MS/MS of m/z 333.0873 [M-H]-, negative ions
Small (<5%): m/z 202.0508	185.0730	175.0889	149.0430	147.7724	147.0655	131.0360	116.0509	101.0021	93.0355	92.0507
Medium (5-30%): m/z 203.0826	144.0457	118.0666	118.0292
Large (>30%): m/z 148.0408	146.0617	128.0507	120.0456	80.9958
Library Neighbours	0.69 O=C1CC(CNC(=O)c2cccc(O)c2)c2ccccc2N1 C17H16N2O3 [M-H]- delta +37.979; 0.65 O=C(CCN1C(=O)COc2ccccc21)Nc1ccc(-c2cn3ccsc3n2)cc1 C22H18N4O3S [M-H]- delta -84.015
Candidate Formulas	C14H14F4N2O3 (+1.6 ppm), C13H25Cl2FO2S (+2.8 ppm), C10H13F3N8S (+2.9 ppm), C16H24Cl2OS (+6.2 ppm); 90 CHNOPSFCl formulas within 10 ppm
Formula	C14H14F4N2O3
Groups	amide, lactam, benzene ring
Smiles	N1(CCCNC(=O)C(F)(F)C(F)F)C(=O)COc2ccccc21
Instrument	Bruker timsTOF Pro 2
Collision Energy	40 eV
Ccs	167.8
